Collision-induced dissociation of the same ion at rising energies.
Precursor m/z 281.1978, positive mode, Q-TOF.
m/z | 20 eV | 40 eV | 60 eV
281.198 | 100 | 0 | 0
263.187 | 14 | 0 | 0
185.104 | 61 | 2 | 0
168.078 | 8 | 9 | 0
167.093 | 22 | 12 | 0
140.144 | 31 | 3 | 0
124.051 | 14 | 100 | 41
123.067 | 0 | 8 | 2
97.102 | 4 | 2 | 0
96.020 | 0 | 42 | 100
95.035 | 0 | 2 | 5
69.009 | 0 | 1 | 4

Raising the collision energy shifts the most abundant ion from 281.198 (C14H25N4O2+) to 96.020 (C3H2N3O+).
Adduct: [M+H]+
Fragments: 263.187 C14H23N4O+; 185.104 C7H13N4O2+; 167.093 C7H11N4O+; 140.144 C9H18N+; 124.051 C5H6N3O+; 96.020 C3H2N3O+
Formula: C14H24N4O2
Smiles: CCn1ncc(C(=O)N(CCO)CC2CCCCC2)n1
